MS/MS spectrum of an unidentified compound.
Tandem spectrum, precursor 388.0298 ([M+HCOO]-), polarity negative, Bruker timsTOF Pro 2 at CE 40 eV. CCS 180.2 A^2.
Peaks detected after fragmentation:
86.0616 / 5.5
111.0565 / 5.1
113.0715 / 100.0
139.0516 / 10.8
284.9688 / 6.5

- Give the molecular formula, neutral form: C13H15BrFN3O2
- Connectivity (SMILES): C=CCNC(=O)CNC(=O)NCc1cc(F)cc(Br)c1
- Identified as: 2-({[(3-bromo-5-fluorophenyl)methyl]carbamoyl}amino)-N-(prop-2-en-1-yl)acetamide
